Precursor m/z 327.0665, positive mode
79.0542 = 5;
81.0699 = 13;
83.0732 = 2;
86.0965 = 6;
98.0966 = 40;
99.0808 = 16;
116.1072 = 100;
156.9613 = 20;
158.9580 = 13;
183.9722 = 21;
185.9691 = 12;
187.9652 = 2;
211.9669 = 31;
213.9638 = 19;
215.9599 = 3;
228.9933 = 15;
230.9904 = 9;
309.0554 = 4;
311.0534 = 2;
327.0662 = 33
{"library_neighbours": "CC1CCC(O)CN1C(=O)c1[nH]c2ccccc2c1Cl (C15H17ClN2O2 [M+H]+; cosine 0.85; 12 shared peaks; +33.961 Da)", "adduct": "[M+H]+", "formula": "C15H16Cl2N2O2", "groups": "amide; benzene ring; indole; aryl chloride", "name": "3,5-dichloro-N-(2,2-dimethyloxolan-3-yl)-1H-indole-2-carboxamide", "smiles": "CC1(C)OCCC1NC(=O)c1[nH]c2ccc(Cl)cc2c1Cl", "instrument": "Bruker timsTOF Pro 2", "collision_energy": "stepped 20/40/60 eV", "ccs": "173.6"}
